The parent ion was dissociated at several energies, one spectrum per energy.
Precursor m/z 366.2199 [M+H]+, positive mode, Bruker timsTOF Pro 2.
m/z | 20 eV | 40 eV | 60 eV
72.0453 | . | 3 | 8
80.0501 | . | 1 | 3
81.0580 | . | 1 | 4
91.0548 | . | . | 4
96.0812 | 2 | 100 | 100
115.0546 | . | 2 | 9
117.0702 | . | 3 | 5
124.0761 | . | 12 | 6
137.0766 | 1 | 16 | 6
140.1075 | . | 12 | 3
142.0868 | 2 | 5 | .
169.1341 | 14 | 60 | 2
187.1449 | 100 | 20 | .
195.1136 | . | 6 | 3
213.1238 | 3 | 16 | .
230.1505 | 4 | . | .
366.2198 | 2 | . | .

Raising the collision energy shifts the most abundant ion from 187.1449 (C9H19N2O2+) to 96.0812 (C6H10N+).
{"fragments": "213.1238 C10H17N2O3+, 187.1449 C9H19N2O2+, 169.1341 C9H17N2O+, 140.1075 C8H14NO+, 137.0766 C9H10F+, 124.0761 C7H10NO+, 96.0812 C6H10N+", "formula": "C19H28FN3O3", "smiles": "Cc1ccc(C(C)NC(=O)N2CCCC(O)(CC(=O)N(C)C)C2)cc1F", "name": "3-[(dimethylcarbamoyl)methyl]-N-[(1R)-1-(3-fluoro-4-methylphenyl)ethyl]-3-hydroxypiperidine-1-carboxamide"}
